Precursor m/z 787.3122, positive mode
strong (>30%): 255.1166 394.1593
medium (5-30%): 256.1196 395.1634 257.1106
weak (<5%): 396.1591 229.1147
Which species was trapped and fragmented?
[2M+H]+
Neutral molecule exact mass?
393.1522
Molecular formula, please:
C19H24FN3O3S
Fragment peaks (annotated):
394.1593 C19H25FN3O3S+
Propose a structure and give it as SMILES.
CCN(CC)S(=O)(=O)c1cc(NCC(=O)Nc2ccccc2F)ccc1C
MS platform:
Bruker timsTOF Pro 2
CE:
40 eV
Collision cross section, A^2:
268.6
